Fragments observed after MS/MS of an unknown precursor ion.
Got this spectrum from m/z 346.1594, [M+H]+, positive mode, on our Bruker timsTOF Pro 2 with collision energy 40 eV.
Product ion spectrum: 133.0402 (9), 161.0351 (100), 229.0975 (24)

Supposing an [M+H]+ ion, M works out to 346.1594 - 1.0073 = 345.1521 Da.
58 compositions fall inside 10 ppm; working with C18H23N3O2S (+3.0 ppm; RDBE 9).
Explained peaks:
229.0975 C13H13N2O2+, loss of C5H11NS
161.0351 C8H5N2O2+, loss of C10H19NS
133.0402 C7H5N2O+, loss of C11H19NOS
Assign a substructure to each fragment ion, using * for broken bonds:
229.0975 *C(=O)c1ccc2c(c1)[nH]c(=O)n2C1CCCC1
161.0351 *C(=O)c1ccc2c(c1)[nH]c(=O)n2*
133.0402 *c1ccc2c(c1)[nH]c(=O)n2*
These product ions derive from O=C(c1ccc2c(c1)[nH]c(=O)n2C1CCCC1)N1CCCSCC1, molecular formula C18H23N3O2S.
